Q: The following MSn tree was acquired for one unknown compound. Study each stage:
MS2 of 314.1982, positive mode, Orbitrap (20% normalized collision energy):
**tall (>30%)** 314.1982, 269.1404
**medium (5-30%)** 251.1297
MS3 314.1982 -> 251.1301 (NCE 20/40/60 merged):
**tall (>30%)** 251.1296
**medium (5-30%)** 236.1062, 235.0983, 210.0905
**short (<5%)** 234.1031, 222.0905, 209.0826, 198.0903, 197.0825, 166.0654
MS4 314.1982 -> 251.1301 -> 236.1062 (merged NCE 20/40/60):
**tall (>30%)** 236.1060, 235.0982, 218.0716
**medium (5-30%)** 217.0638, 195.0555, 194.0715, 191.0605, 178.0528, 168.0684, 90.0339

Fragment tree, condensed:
C17H24N5O+ -(C2H9NO)-> C15H15N4+ -(CH3)-> C14H12N4+
Q: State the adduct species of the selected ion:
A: [M+H]+
Q: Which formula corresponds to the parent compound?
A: C17H23N5O
Q: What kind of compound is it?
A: Quinolines and derivatives / Imidazoquinolines
Q: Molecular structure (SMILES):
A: CCNCc1nc2c(N)nc3ccccc3c2n1CC(C)(C)O
Q: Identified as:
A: Gardiquimod
